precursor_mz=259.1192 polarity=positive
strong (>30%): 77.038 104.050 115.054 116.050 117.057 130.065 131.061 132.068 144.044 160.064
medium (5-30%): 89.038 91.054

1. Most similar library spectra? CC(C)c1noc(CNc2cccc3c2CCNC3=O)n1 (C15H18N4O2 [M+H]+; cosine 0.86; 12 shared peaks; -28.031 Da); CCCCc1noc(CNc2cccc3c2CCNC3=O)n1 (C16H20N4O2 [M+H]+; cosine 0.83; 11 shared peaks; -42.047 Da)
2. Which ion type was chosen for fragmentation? [M+H]+
3. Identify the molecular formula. C13H14N4O2
4. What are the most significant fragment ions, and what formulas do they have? 160.064 C9H8N2O+; 144.044 C9H6NO+; 132.068 C8H8N2+; 131.061 C8H7N2+; 130.065 C9H8N+; 117.057 C8H7N+; 116.050 C8H6N+; 104.050 C7H6N+
5. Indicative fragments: 91.054 = benzyl/tropylium; 77.038 = phenyl
6. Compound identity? 5-{[(3-methyl-1,2,4-oxadiazol-5-yl)methyl]amino}-1,2,3,4-tetrahydroisoquinolin-1-one
7. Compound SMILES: Cc1noc(CNc2cccc3c2CCNC3=O)n1
8. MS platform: Bruker timsTOF Pro 2
9. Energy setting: 60 eV
10. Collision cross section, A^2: 161.7
